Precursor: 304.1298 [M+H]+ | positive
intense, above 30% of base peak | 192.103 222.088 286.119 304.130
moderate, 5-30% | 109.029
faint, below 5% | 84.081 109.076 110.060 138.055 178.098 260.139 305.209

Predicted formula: C15H17N3O4. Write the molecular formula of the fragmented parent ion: C15H18N3O4+. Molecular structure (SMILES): Cc1ccoc1C(=O)N1CCCC(n2cc(C(=O)O)cn2)C1. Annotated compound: 1-[1-(3-methylfuran-2-carbonyl)piperidin-3-yl]-1H-pyrazole-4-carboxylic acid. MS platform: Bruker timsTOF Pro 2. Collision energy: 20 eV. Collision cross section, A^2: 168.1.
